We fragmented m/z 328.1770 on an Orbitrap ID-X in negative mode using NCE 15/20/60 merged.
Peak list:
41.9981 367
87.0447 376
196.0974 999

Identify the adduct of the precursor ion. [M-H]-
What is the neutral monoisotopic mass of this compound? 329.1838
PRECURSOR_FORMULA: C16H26NO6-
Which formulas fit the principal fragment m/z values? 196.0974 C10H14NO3-; 87.0447 C4H7O2-; 41.9981 CNO-
Determine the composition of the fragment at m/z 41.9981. CNO-
Mass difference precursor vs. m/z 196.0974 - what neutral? C6H12O3
Informative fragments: 41.9981 = cyanate
What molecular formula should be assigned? C16H27NO6
Total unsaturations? 4
Chemotaxonomic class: Carboxylic acids and derivatives / Amino acids, peptides, and analogues
Substructure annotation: carboxylic acid; ester; carbamate
Molecule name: Gabapentin enacarbil
Translate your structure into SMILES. CC(OC(=O)NCC1(CC(=O)O)CCCCC1)OC(=O)C(C)C
